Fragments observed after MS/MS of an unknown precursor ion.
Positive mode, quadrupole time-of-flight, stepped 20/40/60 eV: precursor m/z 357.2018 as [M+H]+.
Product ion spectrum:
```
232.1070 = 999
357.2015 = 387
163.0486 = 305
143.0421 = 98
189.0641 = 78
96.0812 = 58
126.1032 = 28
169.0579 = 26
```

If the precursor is [M+H]+, then M = 357.2018 - 1.0073 = 356.1945 Da.
10 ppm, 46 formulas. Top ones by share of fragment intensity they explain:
C17H28N2O6 -0.6 ppm, 92%
C11H29N6O5P +2.3 ppm, 100%
C16H23F3N6 +2.5 ppm, 100%
C18H32N2OS2 -3.0 ppm, 91%
C15H33FN2O2S2 -6.2 ppm, 95%
Candidate C16H23F3N6 preferred (+2.5 ppm, RDBE 7); candidates such as C11H29N6O5P achieve the same coverage only with more heteroatom kinds.
MS2 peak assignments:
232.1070 C10H13F3N3+, loss of C6H11N3
189.0641 C8H8F3N2+, loss of C8H16N4
163.0486 C6H6F3N2+, loss of C10H18N4
143.0421 C6H5F2N2+, loss of C10H19FN4
96.0812 C6H10N+, loss of C10H14F3N5
Substructures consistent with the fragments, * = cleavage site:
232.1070 *CN1CCCC(c2ncc(C(F)(F)F)[nH]2)C1
96.0812 *CN1CCCC(*)C1
Formula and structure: C16H23F3N6; CC(C)Cn1ncnc1CN1CCCC(c2ncc(C(F)(F)F)[nH]2)C1
